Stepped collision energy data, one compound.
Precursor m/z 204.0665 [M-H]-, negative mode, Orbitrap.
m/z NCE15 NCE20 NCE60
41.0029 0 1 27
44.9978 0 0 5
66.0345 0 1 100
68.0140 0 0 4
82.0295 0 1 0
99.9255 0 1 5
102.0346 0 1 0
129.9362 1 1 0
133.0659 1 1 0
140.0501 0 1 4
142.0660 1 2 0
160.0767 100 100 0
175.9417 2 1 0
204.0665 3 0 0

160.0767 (C10H10NO-) is most intense at low collision energy but is overtaken by 66.0345 (C4H4N-) at high collision energy.
What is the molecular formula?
C11H11NO3
How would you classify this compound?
Benzene and substituted derivatives
What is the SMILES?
O=C(O)CC1CC(c2ccccc2)=NO1
